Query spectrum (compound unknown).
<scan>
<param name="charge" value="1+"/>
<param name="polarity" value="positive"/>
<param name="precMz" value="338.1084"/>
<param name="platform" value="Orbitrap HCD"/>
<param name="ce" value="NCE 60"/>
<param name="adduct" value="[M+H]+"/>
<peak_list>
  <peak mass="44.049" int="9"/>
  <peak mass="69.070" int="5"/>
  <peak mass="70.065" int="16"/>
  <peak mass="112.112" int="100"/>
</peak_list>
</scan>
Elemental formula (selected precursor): C16H21ClN3OS+. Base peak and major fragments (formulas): 112.112 C7H14N+, 70.065 C4H8N+, 44.049 C2H6N+. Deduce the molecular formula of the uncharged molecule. C16H20ClN3OS. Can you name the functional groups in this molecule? tertiary amine, thioether, benzene ring, piperidine, aryl chloride. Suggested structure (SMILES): CC1CCN(Cc2nnc(SCc3ccc(Cl)cc3)o2)CC1.
